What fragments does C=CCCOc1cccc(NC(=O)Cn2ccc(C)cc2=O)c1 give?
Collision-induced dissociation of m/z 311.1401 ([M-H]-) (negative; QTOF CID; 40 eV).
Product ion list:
108.0455	100	C6H6NO-
134.0249	58	C7H4NO2-
122.0605	48	C7H8NO-
92.0505	20	C6H6N-
95.0502	8	C6H7O-
107.0374	7	C6H5NO-
94.0653	5	C6H8N-
162.0901	3
148.0401	2	C8H6NO2-
CCS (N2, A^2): 185.0
